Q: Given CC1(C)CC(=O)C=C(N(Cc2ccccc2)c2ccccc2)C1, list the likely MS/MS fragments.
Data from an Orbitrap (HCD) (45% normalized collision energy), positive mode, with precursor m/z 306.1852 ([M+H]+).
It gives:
[83.049,3]
[91.054,100]
[159.068,8]
[215.131,20]
[306.185,9]
